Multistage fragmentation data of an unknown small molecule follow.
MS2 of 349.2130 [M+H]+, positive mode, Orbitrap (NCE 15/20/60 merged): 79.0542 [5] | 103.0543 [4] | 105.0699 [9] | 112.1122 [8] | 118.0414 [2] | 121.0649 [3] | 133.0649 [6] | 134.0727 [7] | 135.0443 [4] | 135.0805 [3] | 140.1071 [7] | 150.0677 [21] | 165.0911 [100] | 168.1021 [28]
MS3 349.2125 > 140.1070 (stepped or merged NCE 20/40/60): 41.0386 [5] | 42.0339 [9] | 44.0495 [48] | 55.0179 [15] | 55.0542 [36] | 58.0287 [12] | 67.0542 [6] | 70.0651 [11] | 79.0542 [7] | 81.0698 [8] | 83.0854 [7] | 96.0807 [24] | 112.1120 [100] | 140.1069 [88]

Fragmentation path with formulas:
C19H29N2O4+ -(C11H15NO3)-> C8H14NO+
- what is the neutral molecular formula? C19H28N2O4
- Suggested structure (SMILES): COc1ccc(C(C)NC(=O)CN2CCCCCCC2=O)cc1OC
